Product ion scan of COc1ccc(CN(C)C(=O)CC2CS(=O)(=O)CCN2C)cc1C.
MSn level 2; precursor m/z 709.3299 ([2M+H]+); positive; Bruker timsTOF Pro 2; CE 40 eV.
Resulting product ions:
strong (>30%): 135.0814 [C9H11O+]
medium (5-30%): 135.0900 [C8H11N2+] 136.0796 [C5H14NOS+] 137.0787
Ion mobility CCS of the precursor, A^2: 258.2
